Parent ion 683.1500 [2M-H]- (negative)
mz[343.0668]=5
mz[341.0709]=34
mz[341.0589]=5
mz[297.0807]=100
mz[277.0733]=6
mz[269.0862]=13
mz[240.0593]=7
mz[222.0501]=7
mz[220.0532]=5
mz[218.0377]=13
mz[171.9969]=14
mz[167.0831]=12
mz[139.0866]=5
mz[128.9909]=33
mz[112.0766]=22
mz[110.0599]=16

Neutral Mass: 342.0783
Formula: C15H16ClFN2O4
Fragments: 341.0709 C15H15ClFN2O4-, 269.0862 C13H15ClFN2O-, 218.0377 C12H9ClNO-, 171.9969 C7H4ClFNO-, 167.0831 C8H11N2O2-, 128.9909 C6H3ClF-, 112.0766 C6H10NO-, 110.0599 C6H8NO-
Smiles: CNC(=O)C1CCC(C(=O)O)N(C(=O)c2cc(F)cc(Cl)c2)C1
Name: (2S,5S)-1-(3-chloro-5-fluorobenzoyl)-5-(methylcarbamoyl)piperidine-2-carboxylic acid
Instrument: Bruker timsTOF Pro 2
Collision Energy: 60 eV
Ccs: 237.1
